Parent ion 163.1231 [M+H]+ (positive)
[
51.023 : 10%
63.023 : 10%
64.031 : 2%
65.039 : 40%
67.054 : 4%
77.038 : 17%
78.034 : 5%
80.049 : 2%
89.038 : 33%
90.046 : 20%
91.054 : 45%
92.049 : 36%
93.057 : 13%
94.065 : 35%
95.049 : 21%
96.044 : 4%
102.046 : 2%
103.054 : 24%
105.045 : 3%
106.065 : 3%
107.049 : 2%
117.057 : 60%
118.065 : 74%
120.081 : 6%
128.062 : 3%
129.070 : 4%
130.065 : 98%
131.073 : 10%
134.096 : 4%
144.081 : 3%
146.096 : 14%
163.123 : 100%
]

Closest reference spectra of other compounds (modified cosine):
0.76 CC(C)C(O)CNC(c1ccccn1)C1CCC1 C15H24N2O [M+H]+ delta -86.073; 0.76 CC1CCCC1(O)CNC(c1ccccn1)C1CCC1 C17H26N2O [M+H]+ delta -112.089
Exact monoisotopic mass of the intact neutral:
162.1157
Possible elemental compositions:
C10H14N2 (+0.8 ppm)
Formula:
C10H14N2
For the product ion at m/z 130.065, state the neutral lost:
CH7N
Assigned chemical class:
Alkaloids and derivatives
Molecule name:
3-(piperidin-2-yl)pyridine
Tentative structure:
c1cncc(C2CCCCN2)c1
Found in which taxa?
Nicotiana glauca, Anabasis aphylla and others
MS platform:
Orbitrap ID-X, MSn scans merged into one pseudo-MS2
Collision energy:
NCE 20/40/45/60 merged
